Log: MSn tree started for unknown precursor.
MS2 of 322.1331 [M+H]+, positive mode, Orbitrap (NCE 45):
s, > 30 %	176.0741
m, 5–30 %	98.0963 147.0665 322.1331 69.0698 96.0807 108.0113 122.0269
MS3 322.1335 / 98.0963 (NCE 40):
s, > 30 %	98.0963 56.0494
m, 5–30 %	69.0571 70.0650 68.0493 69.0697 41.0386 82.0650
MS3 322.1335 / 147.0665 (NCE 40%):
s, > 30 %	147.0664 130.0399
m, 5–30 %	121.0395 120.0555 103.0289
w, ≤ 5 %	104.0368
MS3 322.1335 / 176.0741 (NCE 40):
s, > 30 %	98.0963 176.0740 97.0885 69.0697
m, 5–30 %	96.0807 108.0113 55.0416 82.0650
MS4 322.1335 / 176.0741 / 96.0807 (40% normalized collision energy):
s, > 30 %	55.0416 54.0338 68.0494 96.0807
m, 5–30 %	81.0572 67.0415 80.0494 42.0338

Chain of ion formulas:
C14H20N5O2S+, minus C8H8N4O2S gives C6H12N+
C14H20N5O2S+, minus C7H13NO2S gives C7H7N4+
C14H20N5O2S+, minus C7H6N4 gives C7H14NO2S+, minus CH4O2S gives C6H10N+
FORMULA: C14H19N5O2S
SMILES: CS(=O)(=O)N1CCC(CNc2ncnc3cnccc23)CC1
